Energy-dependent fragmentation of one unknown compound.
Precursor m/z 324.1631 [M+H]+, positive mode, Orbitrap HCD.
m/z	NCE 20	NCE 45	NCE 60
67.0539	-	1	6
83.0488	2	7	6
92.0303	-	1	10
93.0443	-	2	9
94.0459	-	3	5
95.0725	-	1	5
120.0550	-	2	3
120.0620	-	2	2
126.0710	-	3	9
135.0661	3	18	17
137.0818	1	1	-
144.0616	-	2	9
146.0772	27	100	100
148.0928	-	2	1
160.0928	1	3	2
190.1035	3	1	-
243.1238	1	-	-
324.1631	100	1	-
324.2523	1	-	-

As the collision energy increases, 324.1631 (C15H20F2N5O+) gives way to 146.0772 (C7H10F2N+) as the dominant ion.
- Formula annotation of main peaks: 146.0772 C7H10F2N+; 135.0661 C6H7N4+
- Determine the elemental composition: C15H19F2N5O
- Output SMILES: Cc1cncnc1-c1noc(CC2CCN(CC(F)F)CC2)n1
